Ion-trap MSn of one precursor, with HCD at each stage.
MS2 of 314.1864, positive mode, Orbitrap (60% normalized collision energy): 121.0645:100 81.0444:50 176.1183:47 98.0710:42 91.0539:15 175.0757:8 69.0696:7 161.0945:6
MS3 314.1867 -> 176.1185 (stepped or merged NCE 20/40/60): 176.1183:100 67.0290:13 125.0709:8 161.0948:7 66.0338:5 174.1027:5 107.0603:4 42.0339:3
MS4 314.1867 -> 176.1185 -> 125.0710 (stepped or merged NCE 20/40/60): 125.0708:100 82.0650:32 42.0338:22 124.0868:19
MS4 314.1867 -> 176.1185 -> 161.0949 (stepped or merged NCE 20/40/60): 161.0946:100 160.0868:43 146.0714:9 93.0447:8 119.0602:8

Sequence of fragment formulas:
C18H24N3O2+ -(C8H10O2)-> C10H14N3+ -(CH3)-> C9H11N3+
Q: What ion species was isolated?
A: [M+H]+
Q: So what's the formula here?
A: C18H23N3O2
Q: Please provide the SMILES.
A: COc1cccc(CC(=O)Nc2cnn(C3CCCC3)c2C)c1
